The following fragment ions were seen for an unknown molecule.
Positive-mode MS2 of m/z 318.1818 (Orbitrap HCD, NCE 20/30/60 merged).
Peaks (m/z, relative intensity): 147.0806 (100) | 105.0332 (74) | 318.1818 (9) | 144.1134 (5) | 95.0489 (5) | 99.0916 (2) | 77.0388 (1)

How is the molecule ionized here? [M+H]+. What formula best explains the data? C17H23N3O3. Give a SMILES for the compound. NC(=O)CN1CCN(C(=O)C2(c3ccccc3)CCCO2)CC1.
